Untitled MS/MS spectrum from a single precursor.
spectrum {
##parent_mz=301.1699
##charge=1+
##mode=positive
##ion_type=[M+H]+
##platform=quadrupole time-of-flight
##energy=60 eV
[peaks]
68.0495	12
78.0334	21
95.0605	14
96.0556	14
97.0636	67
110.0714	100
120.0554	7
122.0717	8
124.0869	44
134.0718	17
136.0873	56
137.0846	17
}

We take [M+H]+, so the intact neutral weighs 301.1699 - 1.0073 = 300.1626 Da.
Accurate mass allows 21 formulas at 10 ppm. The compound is C13H24N4O2S (+2.1 ppm, 4 rings plus double bonds).
Taking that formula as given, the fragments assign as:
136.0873 C7H10N3+, loss of C6H15NO2S
134.0718 C7H8N3+, loss of C6H17NO2S
124.0869 C6H10N3+, loss of C7H15NO2S
110.0714 C5H8N3+, loss of C8H17NO2S
95.0605 C5H7N2+, loss of C8H18N2O2S
Assign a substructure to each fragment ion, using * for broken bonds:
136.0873 *C1CCc2nnc(C)n2C1
134.0718 *C1CCc2nnc(C)n2C1
124.0869 *CCc1nnc(C)n1C*
The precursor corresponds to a C13H24N4O2S species with structure CCC(CC)CS(=O)(=O)NC1CCc2nnc(C)n2C1.
